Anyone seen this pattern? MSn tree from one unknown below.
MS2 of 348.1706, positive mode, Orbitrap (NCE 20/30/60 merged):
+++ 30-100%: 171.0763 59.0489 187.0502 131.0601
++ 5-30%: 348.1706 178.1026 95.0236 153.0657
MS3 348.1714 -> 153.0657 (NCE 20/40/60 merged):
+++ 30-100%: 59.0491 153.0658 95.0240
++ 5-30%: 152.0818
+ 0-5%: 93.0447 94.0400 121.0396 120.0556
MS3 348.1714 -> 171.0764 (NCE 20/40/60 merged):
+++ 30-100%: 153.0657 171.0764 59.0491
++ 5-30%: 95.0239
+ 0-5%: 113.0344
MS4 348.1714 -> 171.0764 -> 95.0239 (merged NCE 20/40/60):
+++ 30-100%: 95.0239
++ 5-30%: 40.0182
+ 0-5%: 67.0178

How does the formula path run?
C18H23FN3O3+ -(C11H14FNO)-> C7H9N2O2+
Adduct: [M+H]+. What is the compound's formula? C18H22FN3O3. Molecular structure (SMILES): COCCn1ccc(C(=O)N2CCOC(c3cccc(F)c3)C2C)n1.
